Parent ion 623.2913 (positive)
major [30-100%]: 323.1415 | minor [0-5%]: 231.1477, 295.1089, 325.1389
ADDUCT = [2M+Na]+
FORMULA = C14H24N2O3S
RDBE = 4
NAME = N,N-dicyclobutyl-3-(1,1-dioxo-1lambda6,2-thiazolidin-2-yl)propanamide
SMILES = O=C(CCN1CCCS1(=O)=O)N(C1CCC1)C1CCC1
INSTRUMENT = Bruker timsTOF Pro 2
COLLISION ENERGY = stepped 20/40/60 eV
CCS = 241.2
